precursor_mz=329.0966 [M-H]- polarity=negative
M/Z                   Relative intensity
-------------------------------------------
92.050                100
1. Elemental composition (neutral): C17H18N2O3S
2. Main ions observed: 92.050 C6H6N-
3. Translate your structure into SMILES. CN(Cc1ccsc1C(=O)O)C1CCN(c2ccccc2)C1=O
4. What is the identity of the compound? 3-{[methyl(2-oxo-1-phenylpyrrolidin-3-yl)amino]methyl}thiophene-2-carboxylic acid
5. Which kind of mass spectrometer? Orbitrap ID-X
6. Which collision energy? 60% (normalized)
